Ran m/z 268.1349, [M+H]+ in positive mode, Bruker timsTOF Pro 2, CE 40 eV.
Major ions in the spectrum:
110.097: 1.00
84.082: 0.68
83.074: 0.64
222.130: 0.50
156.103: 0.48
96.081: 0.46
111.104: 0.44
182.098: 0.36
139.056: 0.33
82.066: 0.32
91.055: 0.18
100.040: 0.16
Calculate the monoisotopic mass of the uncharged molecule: 267.1271
The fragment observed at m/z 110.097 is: C7H12N+
Which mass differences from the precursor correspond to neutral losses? CH2O2 (formic acid (or H2O + CO)) to 222.130
Determine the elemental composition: C14H18FNO3
Structural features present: carboxylic acid, tertiary amine, benzene ring, piperidine, aryl fluoride
Connectivity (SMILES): Fc1ccccc1OCCN1CCCC(C(=O)O)C1
Common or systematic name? 1-[2-(2-fluorophenoxy)ethyl]piperidine-3-carboxylic acid
